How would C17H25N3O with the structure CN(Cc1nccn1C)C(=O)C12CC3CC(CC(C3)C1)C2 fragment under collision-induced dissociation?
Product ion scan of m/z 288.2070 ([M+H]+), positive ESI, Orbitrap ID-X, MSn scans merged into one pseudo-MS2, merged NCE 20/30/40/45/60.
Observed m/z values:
54.034; 4 = C3H4N+ / 79.054; 6 = C6H7+ / 91.054; 3 / 93.070; 8 = C7H9+ / 95.060; 66 = C5H7N2+ / 107.085; 6 = C8H11+ / 135.117; 100 = C10H15+ / 288.207; 58 = C17H26N3O+
